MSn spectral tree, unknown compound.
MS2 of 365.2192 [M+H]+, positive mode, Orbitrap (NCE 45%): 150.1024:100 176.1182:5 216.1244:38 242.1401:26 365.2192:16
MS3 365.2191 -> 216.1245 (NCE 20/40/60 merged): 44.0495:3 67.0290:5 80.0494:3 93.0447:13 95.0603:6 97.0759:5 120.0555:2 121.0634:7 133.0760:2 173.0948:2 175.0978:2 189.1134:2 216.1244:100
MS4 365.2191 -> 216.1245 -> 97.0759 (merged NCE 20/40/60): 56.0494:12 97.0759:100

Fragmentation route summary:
C19H25N8+ -(C8H11N3)-> C11H14N5+ -(C6H5N3)-> C5H9N2+
FORMULA: C19H24N8
SMILES: Cc1cc(C)n(-c2cc(N3CCN(c4ncnc(C)c4C)CC3)ncn2)n1
NAME: 4-(3,5-dimethyl-1H-pyrazol-1-yl)-6-[4-(5,6-dimethylpyrimidin-4-yl)piperazin-1-yl]pyrimidine
